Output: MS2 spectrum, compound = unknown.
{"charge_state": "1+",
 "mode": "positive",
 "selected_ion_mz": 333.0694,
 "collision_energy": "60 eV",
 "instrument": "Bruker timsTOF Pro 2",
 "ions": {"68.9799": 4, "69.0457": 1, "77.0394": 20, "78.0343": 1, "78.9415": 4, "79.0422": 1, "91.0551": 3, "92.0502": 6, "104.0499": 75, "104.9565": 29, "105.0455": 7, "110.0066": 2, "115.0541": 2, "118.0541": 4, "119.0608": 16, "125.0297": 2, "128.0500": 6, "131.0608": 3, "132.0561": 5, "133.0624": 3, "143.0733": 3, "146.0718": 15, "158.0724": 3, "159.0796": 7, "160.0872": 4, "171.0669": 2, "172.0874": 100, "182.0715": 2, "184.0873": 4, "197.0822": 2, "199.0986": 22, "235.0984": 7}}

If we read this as [M+H]+, the neutral should be 333.0694 - 1.0073 = 332.0621 Da.
10 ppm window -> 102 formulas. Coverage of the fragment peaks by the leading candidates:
C10H14FN6O2PS +0.2 ppm, 98%
C11H14ClFN6OS -0.3 ppm, 98%
C9H10F2N8O2S +1.7 ppm, 90%
C13H18Cl2N4S -2.4 ppm, 89%
C14H13ClN6S +3.1 ppm, 99%
Record: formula C14H13ClN6S; mass accuracy +3.1 ppm; RDBE 11; chosen by fragment support.
Explained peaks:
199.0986 C11H11N4+, loss of C3H3ClN2S
184.0873 C11H10N3+, loss of C3H4ClN3S
172.0874 C10H10N3+, loss of C4H4ClN3S
160.0872 C9H10N3+, loss of C5H4ClN3S
159.0796 C9H9N3+, loss of C5H5ClN3S
146.0718 C8H8N3+, loss of C6H6ClN3S
77.0394 C6H5+, loss of C8H9ClN6S; phenyl
Fragment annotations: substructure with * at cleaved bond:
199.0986 *N1CCn2c(nnc2-c2ccccc2)C1
184.0873 *CCn1c(C*)nnc1-c1ccccc1
146.0718 *c1nnc(-c2ccccc2)n1*
77.0394 *c1ccccc1
Final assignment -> 5-chloro-4-({3-phenyl-5H,6H,7H,8H-[1,2,4]triazolo[4,3-a]pyrazin-7-yl}methyl)-1,2,3-thiadiazole, C14H13ClN6S, Clc1snnc1CN1CCn2c(nnc2-c2ccccc2)C1
